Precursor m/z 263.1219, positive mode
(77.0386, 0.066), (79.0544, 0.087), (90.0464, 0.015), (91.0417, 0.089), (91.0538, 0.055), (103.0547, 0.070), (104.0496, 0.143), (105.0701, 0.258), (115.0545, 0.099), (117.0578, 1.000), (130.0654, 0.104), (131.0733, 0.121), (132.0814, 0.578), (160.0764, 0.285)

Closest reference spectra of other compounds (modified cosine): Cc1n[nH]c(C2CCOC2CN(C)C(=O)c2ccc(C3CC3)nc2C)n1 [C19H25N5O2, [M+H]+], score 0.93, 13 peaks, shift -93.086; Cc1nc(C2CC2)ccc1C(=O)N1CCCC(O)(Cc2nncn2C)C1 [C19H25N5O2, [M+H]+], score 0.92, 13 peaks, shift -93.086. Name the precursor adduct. [M+H]+. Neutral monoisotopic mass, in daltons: 262.1140. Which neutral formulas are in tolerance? C14H18N2OS (+2.4 ppm), C13H20ClFO2 (+4.0 ppm), C9H18F4N2S (+7.4 ppm), C15H19O2P (+9.0 ppm); 20 CHNOPSFCl formulas within 10 ppm. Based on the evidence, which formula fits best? C14H18N2OS. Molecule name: N-(prop-2-en-1-yl)-3-(thiomorpholine-4-carbonyl)aniline. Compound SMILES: C=CCNc1cccc(C(=O)N2CCSCC2)c1. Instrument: Bruker timsTOF Pro 2. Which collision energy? 40 eV. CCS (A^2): 161.7.
